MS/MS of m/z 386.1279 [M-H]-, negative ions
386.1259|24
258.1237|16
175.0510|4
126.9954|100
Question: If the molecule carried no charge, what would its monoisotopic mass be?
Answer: 387.1350
Question: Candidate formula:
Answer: C20H22ClN3O3
Question: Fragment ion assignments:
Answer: 258.1237 C14H16N3O2-, 175.0510 C9H7N2O2-, 126.9954 C6H4ClO-
Question: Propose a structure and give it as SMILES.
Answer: CNC(=O)c1cccc(NC(=O)N2CCC(Oc3ccccc3Cl)CC2)c1
Question: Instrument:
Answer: Orbitrap ID-X
Question: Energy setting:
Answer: NCE 20
